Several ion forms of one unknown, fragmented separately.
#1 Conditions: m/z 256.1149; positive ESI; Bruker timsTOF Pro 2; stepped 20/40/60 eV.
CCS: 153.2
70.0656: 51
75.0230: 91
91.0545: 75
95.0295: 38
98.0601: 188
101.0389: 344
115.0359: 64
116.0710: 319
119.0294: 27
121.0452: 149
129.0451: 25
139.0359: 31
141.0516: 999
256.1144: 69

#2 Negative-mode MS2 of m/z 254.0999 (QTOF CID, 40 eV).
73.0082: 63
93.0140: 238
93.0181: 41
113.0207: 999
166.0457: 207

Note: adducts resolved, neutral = 255.1076 from 256.1149 as [M+H]+; 255.1072 from 254.0999 as [M-H]-.
Q: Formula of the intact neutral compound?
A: C13H15F2NO2
Q: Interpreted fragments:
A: from the [M+H]+ precursor, 141.0516 C8H7F2+; 121.0452 C8H6F+; 116.0710 C5H10NO2+; 101.0389 C8H5+; 98.0601 C5H8NO+
Q: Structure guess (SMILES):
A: CC(c1ccc(F)c(F)c1)N1CCC(C(=O)O)C1
